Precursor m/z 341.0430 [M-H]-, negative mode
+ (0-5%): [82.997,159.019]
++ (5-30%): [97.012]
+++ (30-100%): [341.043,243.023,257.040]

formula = C17H14N2O2S2
groups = amide; benzene ring; thiophene
smiles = Cc1ccsc1C(=O)Nc1ccc(NC(=O)c2cccs2)cc1
name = 3-methyl-N-[4-(thiophene-2-amido)phenyl]thiophene-2-carboxamide
instrument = Bruker timsTOF Pro 2
collision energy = 20 eV
ccs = 184.9
